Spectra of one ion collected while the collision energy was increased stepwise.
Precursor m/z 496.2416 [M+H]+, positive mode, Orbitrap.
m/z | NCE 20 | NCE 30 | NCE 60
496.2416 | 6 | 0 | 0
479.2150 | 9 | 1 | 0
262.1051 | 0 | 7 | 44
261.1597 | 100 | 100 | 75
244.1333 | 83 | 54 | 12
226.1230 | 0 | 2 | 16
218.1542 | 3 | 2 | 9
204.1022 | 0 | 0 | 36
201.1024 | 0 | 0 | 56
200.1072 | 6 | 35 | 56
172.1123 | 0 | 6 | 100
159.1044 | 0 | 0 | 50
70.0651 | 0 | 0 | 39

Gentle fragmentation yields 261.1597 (C15H21N2O2+) as the main ion, while stronger fragmentation makes 172.1123 (C12H14N+) the main ion.
FORMULA: C25H32F3N3O4
NAME: Silodosin
SMILES: CC(Cc1cc2c(c(C(N)=O)c1)N(CCCO)CC2)NCCOc1ccccc1OCC(F)(F)F
